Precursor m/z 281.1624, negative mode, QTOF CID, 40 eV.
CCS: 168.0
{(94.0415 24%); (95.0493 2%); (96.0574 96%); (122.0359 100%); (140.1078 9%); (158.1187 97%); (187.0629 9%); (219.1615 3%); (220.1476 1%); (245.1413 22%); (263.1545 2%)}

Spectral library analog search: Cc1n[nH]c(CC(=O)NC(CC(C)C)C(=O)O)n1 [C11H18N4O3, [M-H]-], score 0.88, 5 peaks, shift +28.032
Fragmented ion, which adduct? [M-H]-
MONOISOTOPIC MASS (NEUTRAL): 282.1692
From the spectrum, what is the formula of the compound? C13H22N4O3
What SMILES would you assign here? Cc1n[nH]c(CC(=O)NCC(CC(=O)O)CC(C)C)n1
